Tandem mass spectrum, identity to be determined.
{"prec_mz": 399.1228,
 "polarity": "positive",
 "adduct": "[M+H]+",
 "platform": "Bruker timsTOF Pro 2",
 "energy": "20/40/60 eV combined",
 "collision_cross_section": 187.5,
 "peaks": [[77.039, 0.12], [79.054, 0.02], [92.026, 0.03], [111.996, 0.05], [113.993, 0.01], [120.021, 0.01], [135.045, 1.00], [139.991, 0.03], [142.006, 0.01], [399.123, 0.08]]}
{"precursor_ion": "C20H20ClN4O3+", "fragments": "139.991 C6H3ClNO+; 111.996 C5H3ClN+; 77.039 C6H5+", "formula": "C20H19ClN4O3", "rdbe": "13", "smiles": "COc1ccccc1-c1nc(C2CCN(C(=O)c3cncc(Cl)c3)CC2)no1"}
